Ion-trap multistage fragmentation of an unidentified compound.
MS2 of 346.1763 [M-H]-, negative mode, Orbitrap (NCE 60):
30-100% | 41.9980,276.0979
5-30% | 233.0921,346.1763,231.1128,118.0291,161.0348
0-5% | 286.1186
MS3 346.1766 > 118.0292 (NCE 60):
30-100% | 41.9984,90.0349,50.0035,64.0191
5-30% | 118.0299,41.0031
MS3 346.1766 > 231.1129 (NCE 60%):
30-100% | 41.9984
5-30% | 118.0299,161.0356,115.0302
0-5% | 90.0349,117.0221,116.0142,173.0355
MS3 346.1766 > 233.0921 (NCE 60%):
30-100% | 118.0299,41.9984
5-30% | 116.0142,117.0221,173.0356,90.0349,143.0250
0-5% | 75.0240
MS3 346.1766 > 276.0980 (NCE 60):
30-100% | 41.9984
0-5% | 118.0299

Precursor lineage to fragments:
C18H24N3O4- -(C5H9NO2)-> C13H15N2O2-
C18H24N3O4- -(C6H11NO)-> C12H13N2O3-
C18H24N3O4- -(C5H10)-> C13H14N3O4-
Question: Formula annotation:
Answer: C18H25N3O4
Question: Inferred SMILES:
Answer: CCCCCn1c(=O)[nH]c2cc(C(=O)NCCCOC)ccc2c1=O
